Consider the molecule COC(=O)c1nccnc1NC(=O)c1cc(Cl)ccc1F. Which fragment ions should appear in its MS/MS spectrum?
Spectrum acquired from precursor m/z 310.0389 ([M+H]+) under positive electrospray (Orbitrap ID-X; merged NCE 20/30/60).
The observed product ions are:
147.000 31
156.985 999
156.996 133
166.025 29
207.012 36
250.018 71
278.013 426
310.039 52
